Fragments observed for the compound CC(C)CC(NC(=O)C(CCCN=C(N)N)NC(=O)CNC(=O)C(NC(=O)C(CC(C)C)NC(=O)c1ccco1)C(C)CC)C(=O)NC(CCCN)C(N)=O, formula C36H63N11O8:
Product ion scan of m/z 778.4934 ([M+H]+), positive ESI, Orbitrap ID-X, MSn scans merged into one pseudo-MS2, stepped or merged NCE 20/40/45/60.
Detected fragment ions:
70.065 (344)
86.096 (371)
95.013 (999)
97.076 (27)
112.039 (61)
112.087 (47)
115.086 (180)
124.039 (180)
171.113 (21)
172.108 (50)
180.102 (267)
197.103 (42)
208.097 (177)
225.172 (38)
310.188 (28)
